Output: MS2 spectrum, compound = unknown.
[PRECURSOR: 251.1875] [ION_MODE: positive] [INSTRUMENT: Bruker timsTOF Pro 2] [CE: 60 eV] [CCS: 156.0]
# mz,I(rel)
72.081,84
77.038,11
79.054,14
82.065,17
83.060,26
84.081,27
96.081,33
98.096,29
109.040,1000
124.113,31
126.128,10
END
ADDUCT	[M+H]+
NEUTRAL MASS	250.1794
FRAGMENTS	124.113 C8H14N+, 109.040 C5H5N2O+, 96.081 C6H10N+, 72.081 C4H10N+
DIAGNOSTIC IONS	84.081 = tetrahydropyridinium (piperidine type)
FORMULA	C13H22N4O
RDBE	5
GROUPS	amide, tertiary amine, piperidine, pyrazole
SMILES	CCN1CCCC(CNC(=O)c2ccn(C)n2)C1
